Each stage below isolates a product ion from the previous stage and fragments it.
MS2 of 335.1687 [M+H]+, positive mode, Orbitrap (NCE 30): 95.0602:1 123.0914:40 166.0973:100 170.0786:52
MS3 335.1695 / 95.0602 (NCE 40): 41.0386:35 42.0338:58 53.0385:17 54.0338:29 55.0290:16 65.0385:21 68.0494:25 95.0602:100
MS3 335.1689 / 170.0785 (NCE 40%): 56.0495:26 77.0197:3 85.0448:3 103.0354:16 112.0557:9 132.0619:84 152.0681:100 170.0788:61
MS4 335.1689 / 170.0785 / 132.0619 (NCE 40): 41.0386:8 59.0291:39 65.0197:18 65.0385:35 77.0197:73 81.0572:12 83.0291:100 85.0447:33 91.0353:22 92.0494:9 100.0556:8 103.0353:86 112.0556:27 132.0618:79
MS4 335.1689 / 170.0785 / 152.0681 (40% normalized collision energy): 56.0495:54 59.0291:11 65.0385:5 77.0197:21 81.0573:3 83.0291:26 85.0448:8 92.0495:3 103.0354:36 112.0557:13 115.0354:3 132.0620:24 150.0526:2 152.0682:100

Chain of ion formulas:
C14H22F3N4O2+, minus C9H15F3N2O2 gives C5H7N2+
C14H22F3N4O2+, minus C8H11N3O gives C6H11F3NO+, minus FH3O gives C6H8F2N+
C14H22F3N4O2+, minus C8H11N3O gives C6H11F3NO+, minus H2O gives C6H9F3N+
Determine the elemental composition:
C14H21F3N4O2
What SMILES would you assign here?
Cc1cc(CC(C)NC(=O)N2CCC(O)(C(F)(F)F)CC2)n[nH]1
